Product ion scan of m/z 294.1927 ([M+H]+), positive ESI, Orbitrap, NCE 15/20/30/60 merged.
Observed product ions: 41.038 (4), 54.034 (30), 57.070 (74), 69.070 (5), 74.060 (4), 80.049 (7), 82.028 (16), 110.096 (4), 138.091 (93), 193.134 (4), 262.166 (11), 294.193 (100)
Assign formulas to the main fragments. 262.166 C13H20N5O+; 138.091 C8H12NO+; 82.028 C4H4NO+; 57.070 C4H9+; 54.034 C3H4N+. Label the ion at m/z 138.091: C8H12NO+. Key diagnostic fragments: 57.070 = butyl cation. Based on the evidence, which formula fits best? C14H23N5O2. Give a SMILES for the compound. COCC(N)Cc1cn(Cc2coc(C(C)(C)C)n2)nn1.
